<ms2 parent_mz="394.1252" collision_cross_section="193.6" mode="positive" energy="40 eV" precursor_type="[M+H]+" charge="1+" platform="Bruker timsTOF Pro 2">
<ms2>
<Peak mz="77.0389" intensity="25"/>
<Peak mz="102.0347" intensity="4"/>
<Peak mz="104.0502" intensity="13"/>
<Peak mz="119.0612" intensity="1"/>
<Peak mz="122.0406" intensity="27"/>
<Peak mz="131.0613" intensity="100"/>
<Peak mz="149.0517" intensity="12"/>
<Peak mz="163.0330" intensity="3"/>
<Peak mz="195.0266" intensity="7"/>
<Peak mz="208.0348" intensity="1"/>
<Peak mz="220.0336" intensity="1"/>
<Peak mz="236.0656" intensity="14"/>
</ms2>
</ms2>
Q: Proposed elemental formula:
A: C19H16FN7S
Q: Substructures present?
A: thioether, benzene ring, aryl fluoride
Q: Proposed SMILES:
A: C=CCn1c(SCc2nnnn2-c2ccccc2)nnc1-c1ccccc1F
